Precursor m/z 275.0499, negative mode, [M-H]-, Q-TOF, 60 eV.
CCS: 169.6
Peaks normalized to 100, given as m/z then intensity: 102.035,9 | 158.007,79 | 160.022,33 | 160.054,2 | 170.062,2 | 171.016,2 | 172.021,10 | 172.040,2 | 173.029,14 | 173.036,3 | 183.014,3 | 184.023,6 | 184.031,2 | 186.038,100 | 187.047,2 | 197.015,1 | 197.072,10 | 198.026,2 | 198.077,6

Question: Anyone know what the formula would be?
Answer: C13H12N2O3S
Question: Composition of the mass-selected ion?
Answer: C13H11N2O3S-
Question: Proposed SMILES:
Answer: CC(NC(=O)c1ccc(-c2cccnc2)s1)C(=O)O
